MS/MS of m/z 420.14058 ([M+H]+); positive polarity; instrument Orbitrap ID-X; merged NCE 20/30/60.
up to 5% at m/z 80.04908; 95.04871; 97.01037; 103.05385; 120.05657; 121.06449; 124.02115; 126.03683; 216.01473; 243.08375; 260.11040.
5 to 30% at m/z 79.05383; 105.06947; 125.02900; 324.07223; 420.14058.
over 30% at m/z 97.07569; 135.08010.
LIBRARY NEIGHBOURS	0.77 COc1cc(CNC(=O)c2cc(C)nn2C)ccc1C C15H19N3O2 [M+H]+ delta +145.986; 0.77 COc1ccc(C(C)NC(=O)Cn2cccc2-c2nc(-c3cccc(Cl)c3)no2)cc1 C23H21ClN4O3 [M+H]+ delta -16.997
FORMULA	C20H25N3O3S2
FRAGMENTS	324.07223 C15H18NO3S2+; 135.08010 C9H11O+; 125.02900 C6H7NS+; 105.06947 C8H9+; 97.07569 C5H9N2+
RDBE	10
SMILES	COc1ccc(CCS(=O)(=O)NCC(c2ccsc2)n2nc(C)cc2C)cc1
